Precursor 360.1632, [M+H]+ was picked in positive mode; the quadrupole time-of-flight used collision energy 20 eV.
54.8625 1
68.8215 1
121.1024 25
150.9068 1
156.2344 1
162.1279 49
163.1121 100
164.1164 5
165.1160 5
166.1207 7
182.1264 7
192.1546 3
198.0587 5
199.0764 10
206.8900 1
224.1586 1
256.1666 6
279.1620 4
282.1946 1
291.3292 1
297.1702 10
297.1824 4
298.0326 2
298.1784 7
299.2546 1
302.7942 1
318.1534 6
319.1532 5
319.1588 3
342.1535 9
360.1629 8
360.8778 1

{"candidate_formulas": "C20H25NO3S (+1.1 ppm), C20H23ClFN3 (-1.5 ppm), C15H20F3N5O2 (-2.7 ppm), C10H26FN7O2S2 (-4.0 ppm), C17H21N5O4 (-9.6 ppm); 62 CHNOPSFCl formulas within 10 ppm", "formula": "C20H25NO3S", "smiles": "Cc1cc2c(o1)CC(C)(C)CC2NC(=O)c1cccc(CS(C)=O)c1"}
